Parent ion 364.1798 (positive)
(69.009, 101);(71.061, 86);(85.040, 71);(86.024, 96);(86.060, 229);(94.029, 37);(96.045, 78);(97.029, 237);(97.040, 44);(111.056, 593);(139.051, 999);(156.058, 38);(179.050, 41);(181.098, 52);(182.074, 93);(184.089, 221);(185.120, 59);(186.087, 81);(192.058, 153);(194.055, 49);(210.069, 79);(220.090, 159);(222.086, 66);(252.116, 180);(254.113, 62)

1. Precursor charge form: [M+H]+
2. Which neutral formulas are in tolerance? C19H26ClN3O2 (+3.2 ppm), C17H22FN5O3 (+5.1 ppm), C13H26F4N3O2P (+7.3 ppm), C11H25ClF3N7O (-9.9 ppm); 54 CHNOPSFCl formulas within 10 ppm
3. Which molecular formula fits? C19H26ClN3O2
4. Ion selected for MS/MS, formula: C19H27ClN3O2+
5. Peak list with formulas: 252.116 C14H19ClNO+, 184.089 C10H15ClN+, 139.051 C6H7N2O2+, 111.056 C5H7N2O+, 86.060 C4H8NO+
6. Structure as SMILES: CCc1ccc(Cl)c(CC)c1NC(=O)CCCc1nc(C(C)C)no1
7. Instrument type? Bruker timsTOF Pro 2
8. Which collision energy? 40 eV
9. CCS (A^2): 188.7
